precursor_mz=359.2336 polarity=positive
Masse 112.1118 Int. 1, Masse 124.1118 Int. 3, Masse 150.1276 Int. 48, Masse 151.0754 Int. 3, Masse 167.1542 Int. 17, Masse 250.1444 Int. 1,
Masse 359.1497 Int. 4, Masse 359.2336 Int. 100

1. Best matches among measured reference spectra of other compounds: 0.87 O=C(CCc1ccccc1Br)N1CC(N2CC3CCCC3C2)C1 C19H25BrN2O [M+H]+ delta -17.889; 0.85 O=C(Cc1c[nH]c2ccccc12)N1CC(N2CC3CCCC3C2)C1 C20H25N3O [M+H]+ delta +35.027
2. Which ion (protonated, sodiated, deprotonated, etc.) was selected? [M+H]+
3. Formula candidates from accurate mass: C13H32ClFN6O2 (+1.1 ppm), C12H32FN6O3P (+1.6 ppm), C21H30N2O3 (+1.9 ppm); 16 CHNOPSFCl formulas within 5 ppm
4. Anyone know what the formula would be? C21H30N2O3
5. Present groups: amide, methoxy, tertiary amine, benzene ring, pyrrolidine
6. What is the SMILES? COc1ccc(CCC(=O)N2CC(N3CC4CCCC4C3)C2)c(OC)c1
7. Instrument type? Orbitrap ID-X
8. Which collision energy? NCE 20
